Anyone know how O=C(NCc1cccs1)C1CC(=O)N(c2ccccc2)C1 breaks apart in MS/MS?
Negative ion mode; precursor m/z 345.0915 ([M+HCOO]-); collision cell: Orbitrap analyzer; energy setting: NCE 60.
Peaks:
41.9980:8% (CNO-)
44.9977:100%
82.0292:7% (C4H4NO-)
82.9955:26% (C4H3S-)
86.9903:8%
96.0085:3% (C4H2NO2-)
97.0163:9% (C4H3NO2-)
98.0241:38% (C4H4NO2-)
110.0063:3% (C5H4NS-)
110.0241:11% (C5H4NO2-)
138.0012:4% (C6H4NOS-)
151.0216:2% (C8H7OS-)
165.9959:6%
166.0323:16% (C8H8NOS-)
194.0272:76% (C9H8NO2S-)
